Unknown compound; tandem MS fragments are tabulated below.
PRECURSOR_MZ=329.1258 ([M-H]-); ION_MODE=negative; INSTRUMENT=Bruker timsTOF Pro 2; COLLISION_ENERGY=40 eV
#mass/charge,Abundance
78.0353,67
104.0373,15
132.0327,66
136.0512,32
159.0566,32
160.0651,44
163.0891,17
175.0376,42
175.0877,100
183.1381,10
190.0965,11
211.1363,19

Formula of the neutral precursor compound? C16H18N4O4
Suggested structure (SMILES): CC(C)C(NC(=O)c1ccnc(C(=O)O)c1)c1nc(C2CC2)no1
